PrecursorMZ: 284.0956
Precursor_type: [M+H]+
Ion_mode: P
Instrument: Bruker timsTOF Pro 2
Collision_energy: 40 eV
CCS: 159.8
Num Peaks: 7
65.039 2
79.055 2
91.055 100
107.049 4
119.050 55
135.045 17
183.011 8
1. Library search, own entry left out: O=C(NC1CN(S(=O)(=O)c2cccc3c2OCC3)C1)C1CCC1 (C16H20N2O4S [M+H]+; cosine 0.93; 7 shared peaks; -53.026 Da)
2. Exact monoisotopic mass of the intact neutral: 283.0878
3. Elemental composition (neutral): C13H17NO4S
4. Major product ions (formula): 183.011 C8H7O3S+, 119.050 C8H7O+, 107.049 C7H7O+, 91.055 C7H7+
5. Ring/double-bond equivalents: 6
6. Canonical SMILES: CCOC1CN(S(=O)(=O)c2cccc3c2OCC3)C1
